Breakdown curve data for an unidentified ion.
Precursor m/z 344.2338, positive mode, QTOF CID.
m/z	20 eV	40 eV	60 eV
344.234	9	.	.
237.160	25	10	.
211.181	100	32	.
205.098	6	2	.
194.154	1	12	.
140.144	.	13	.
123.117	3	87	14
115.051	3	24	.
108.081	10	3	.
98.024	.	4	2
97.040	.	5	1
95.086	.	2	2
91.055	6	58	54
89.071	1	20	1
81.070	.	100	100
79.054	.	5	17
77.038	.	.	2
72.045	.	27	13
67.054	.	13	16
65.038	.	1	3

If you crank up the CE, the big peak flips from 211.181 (C12H23N2O+) to 81.070 (C6H9+).
1. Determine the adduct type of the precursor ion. [M+H]+
2. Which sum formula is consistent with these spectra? C20H29N3O2
3. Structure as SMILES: CC(NC(=O)CCNC(=O)NCc1ccccc1)C1CC2CCC1C2
